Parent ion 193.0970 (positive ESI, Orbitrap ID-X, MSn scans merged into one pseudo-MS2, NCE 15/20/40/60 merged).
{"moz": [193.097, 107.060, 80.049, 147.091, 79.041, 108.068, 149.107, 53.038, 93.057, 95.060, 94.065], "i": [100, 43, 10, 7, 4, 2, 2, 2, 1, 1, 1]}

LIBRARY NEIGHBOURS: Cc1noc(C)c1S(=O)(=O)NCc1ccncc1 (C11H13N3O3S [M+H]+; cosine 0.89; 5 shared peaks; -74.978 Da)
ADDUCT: [M+H]+
NEUTRAL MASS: 192.0899
FORMULA: C10H12N2O2
FRAGMENTS: 147.091 C9H11N2+; 107.060 C6H7N2+; 80.049 C5H6N+; 79.041 C5H5N+
SMILES: O=C(O)C1CCN(c2ccncc2)C1
